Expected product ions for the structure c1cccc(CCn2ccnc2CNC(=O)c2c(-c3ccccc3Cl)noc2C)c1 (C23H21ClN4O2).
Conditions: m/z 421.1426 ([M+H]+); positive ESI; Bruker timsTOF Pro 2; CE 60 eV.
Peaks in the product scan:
* [178.0064, 100]
* [185.1083, 59]
* [150.0115, 51]
* [169.0771, 51]
* [105.0704, 41]
* [170.0846, 25]
* [81.0453, 21]
* [156.0691, 12]
